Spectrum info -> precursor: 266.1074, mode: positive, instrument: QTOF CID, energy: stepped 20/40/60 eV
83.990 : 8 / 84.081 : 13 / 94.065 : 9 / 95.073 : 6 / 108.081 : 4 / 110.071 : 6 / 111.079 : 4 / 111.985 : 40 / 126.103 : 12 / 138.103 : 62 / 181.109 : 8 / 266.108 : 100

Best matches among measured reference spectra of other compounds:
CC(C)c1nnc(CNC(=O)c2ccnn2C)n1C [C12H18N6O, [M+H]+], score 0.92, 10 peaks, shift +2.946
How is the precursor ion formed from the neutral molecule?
[M+H]+
Best-fit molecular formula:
C11H15N5OS
Name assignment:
N-{[4-methyl-5-(propan-2-yl)-4H-1,2,4-triazol-3-yl]methyl}-1,3-thiazole-4-carboxamide
Molecular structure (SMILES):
CC(C)c1nnc(CNC(=O)c2cscn2)n1C
